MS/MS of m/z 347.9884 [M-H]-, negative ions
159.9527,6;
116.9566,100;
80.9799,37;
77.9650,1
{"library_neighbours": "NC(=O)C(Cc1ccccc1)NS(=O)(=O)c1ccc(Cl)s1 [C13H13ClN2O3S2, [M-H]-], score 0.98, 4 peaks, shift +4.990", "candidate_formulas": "C11H12ClN3O4S2 (-0.3 ppm), C15H6F2NO5P (+1.5 ppm), C12H11Cl2FN3O2P (+1.9 ppm), C8H4F5N3O7 (-3.6 ppm); 56 CHNOPSFCl formulas within 5 ppm", "formula": "C11H12ClN3O4S2", "rdbe": "7", "groups": "carboxylic acid; sulfonamide; thiophene; pyrazole; aryl chloride", "smiles": "Cc1c(C(NS(=O)(=O)c2ccc(Cl)s2)C(=O)O)cnn1C", "name": "2-(5-chlorothiophene-2-sulfonamido)-2-(1,5-dimethyl-1H-pyrazol-4-yl)acetic acid", "instrument": "Orbitrap ID-X", "collision_energy": "NCE 60"}
